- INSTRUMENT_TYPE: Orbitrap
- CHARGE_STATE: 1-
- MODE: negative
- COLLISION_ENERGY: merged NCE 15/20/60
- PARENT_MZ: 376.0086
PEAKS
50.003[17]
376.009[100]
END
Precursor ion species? [M+Cl]-. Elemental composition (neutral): C14H13ClFN3O2S. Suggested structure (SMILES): CCNC(=O)c1nc(C(=O)NCc2ccc(F)c(Cl)c2)cs1.
